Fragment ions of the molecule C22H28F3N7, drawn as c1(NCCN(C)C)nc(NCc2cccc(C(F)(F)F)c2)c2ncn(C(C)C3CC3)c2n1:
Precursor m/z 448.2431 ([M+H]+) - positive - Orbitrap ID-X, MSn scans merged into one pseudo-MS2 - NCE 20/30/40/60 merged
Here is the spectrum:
Mass  Intensity  Ion
44.0495  4.9  C2H6N+
69.0697  14.3  C5H9+
70.0650  4.7  C4H8N+
72.0806  93.2  C4H10N+
159.0415  33.1
175.0728  27.7
176.0805  100.0
189.0883  18.9
229.1195  3.9  C11H13N6+
243.1354  3.7  C12H15N6+
244.1433  4.2
275.1042  9.7
315.1165  5.2  C15H13F2N6+
335.1229  75.0  C15H14F3N6+
403.1859  72.2  C20H22F3N6+
448.2434  60.6  C22H29F3N7+
